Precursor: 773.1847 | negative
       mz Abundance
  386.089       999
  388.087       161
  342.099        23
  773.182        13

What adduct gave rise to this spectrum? [2M-H]-. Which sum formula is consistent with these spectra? C17H17ClF3N3O2. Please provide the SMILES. O=C(O)c1ccc(CN2CCC(n3ccc(C(F)(F)F)n3)CC2)cc1Cl. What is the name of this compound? 2-chloro-4-({4-[3-(trifluoromethyl)-1H-pyrazol-1-yl]piperidin-1-yl}methyl)benzoic acid. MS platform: Bruker timsTOF Pro 2. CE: 20 eV. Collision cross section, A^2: 269.9.
